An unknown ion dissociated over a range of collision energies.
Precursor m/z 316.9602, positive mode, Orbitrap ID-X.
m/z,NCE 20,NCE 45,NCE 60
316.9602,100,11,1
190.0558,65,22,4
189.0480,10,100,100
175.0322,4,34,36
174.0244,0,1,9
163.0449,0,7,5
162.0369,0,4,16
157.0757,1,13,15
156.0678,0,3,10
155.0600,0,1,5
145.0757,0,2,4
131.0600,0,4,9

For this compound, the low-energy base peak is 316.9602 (C10H10IN2S+) and the high-energy base peak is 189.0480 (C10H9N2S+).
{"adduct": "[M+H]+", "fragments": "190.0558 C10H10N2S+, 189.0480 C10H9N2S+, 175.0322 C9H7N2S+", "formula": "C10H9IN2S", "smiles": "Cc1sc(C)c(-c2ccncn2)c1I"}
